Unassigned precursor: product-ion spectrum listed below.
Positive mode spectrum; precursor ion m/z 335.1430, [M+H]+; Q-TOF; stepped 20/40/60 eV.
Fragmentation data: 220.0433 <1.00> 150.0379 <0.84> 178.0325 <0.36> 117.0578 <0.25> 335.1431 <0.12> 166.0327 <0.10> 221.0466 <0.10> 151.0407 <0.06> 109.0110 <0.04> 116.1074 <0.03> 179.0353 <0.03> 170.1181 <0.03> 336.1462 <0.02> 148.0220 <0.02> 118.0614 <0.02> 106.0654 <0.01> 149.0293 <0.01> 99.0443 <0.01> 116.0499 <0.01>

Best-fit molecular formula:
C17H22N2O3S
Which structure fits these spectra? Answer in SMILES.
CCC1CN(C(=O)CCN2C(=O)CSc3ccccc32)CCO1
Compound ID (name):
4-[3-(2-ethylmorpholin-4-yl)-3-oxopropyl]-3,4-dihydro-2H-1,4-benzothiazin-3-one
